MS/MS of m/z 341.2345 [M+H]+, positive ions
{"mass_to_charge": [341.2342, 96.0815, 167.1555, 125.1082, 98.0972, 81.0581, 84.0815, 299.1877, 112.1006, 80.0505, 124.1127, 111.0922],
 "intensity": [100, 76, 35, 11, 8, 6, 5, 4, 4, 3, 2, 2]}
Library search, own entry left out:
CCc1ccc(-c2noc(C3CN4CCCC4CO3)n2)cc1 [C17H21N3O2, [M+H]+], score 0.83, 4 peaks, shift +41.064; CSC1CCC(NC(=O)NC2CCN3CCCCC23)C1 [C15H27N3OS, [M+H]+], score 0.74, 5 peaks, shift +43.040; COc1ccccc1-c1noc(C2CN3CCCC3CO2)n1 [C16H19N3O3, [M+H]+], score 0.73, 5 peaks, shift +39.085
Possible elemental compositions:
C12H30ClFN8 (+1.8 ppm), C20H28N4O (+2.7 ppm), C14H30F2N4O3 (-4.0 ppm); 20 CHNOPSFCl formulas within 10 ppm
Formula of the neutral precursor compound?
C20H28N4O
Annotated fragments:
167.1555 C10H19N2+; 125.1082 C7H13N2+; 98.0972 C6H12N+; 96.0815 C6H10N+; 81.0581 C5H7N+
Identify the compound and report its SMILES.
Cc1ccccc1Cc1nnc(CN2CC(N3CCCC3)CC2C)o1
Compound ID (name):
5'-methyl-1'-({5-[(2-methylphenyl)methyl]-1,3,4-oxadiazol-2-yl}methyl)-1,3'-bipyrrolidine
Instrument:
Bruker timsTOF Pro 2
Which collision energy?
stepped 20/40/60 eV
CCS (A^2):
185.8
